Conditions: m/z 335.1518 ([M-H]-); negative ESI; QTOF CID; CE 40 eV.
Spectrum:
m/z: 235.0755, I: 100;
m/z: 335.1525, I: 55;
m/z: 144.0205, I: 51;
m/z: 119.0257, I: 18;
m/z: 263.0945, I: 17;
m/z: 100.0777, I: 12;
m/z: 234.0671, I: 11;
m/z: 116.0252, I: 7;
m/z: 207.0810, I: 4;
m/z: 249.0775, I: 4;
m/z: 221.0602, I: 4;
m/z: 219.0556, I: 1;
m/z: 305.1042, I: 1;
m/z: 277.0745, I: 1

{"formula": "C19H20N4O2", "smiles": "CC(C)C(=O)N(C)Cc1ccc(C(=O)Nc2ccc(C#N)cn2)cc1", "name": "N-(5-cyanopyridin-2-yl)-4-[(N,2-dimethylpropanamido)methyl]benzamide"}
